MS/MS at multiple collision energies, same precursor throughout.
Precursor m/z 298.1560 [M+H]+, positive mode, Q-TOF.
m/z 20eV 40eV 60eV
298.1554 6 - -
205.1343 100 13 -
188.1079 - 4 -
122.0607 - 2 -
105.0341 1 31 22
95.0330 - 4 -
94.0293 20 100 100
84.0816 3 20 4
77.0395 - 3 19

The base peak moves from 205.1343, C12H17N2O+, at the lowest energy to 94.0293, C5H4NO+, at the highest.
fragments	205.1343 C12H17N2O+, 105.0341 C7H5O+, 94.0293 C5H4NO+, 84.0816 C5H10N+, 77.0395 C6H5+
formula	C17H19N3O2
name	N-[1-(1H-pyrrole-3-carbonyl)piperidin-4-yl]benzamide
smiles	O=C(NC1CCN(C(=O)c2cc[nH]c2)CC1)c1ccccc1
